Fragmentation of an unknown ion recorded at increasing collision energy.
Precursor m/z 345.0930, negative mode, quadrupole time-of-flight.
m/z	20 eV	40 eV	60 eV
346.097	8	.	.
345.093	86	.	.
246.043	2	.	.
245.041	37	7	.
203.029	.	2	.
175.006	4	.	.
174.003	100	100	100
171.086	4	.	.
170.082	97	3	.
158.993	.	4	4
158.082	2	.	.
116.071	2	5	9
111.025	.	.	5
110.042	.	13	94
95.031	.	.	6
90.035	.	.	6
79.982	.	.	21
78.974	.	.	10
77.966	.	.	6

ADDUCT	[M-H]-
FRAGMENTS	245.041 C9H10FN2O3S-; 174.003 C6H5FNO2S-; 170.082 C8H12NO3-; 79.982 H2NO2S-
FORMULA	C14H19FN2O5S
NAME	3-[3-(4-fluorobenzenesulfonamido)propanamido]-2-methylbutanoic acid
SMILES	N(CCC(=O)NC(C)C(C)C(=O)O)S(=O)(=O)c1ccc(F)cc1
